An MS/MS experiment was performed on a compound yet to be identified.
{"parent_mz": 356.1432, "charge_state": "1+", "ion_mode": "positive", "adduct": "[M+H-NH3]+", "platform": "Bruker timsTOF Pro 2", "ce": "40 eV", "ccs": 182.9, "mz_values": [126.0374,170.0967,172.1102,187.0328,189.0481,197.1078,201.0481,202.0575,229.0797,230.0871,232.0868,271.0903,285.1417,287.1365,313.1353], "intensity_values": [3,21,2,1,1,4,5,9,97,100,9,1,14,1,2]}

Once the [M+H-NH3]+ adduct is accounted for, M = 356.1432 + 16.0193 = 372.1625 Da.
Taking C19H24N4O2S from the 83 candidates at 10 ppm (+1.3 ppm error, RDBE 10).
My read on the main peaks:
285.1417 C17H21N2S+, loss of C2HNO2
230.0871 C13H14N2S+, loss of C6H8NO2
229.0797 C13H13N2S+, loss of C6H9NO2
201.0481 C11H9N2S+, loss of C8H13NO2
197.1078 C13H13N2+, loss of C6H9NO2S
Matched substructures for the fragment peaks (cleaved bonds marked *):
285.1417 *C(Sc1nc2c(n1-c1ccccc1)CCCC2)C(C)C
230.0871 *Sc1nc2c(n1-c1ccccc1)CCCC2
229.0797 *Sc1nc2c(n1-c1ccccc1)CCCC2
197.1078 *c1nc2c(n1-c1ccccc1)CCCC2
Answer: C19H24N4O2S, n1c2c(n(-c3ccccc3)c1SC(C(=O)NC(N)=O)C(C)C)CCCC2
